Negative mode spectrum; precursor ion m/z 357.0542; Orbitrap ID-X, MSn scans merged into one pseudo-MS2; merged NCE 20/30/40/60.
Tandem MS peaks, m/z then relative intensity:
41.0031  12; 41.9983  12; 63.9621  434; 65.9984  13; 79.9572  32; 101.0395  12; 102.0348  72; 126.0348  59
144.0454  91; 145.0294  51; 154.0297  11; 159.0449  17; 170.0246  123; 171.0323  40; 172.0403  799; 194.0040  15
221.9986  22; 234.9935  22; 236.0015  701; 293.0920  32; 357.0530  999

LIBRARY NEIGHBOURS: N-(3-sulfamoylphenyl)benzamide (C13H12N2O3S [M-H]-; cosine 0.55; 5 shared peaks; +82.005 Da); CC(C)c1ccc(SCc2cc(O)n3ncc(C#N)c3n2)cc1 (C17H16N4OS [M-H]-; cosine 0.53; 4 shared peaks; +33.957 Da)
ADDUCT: [M-H]-
NEUTRAL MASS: 358.0623
FORMULA: C17H14N2O5S
SMILES: Cc1ccc(O)c(N=Nc2c(O)cc(S(=O)(=O)O)c3ccccc23)c1
NAME: Calmagite
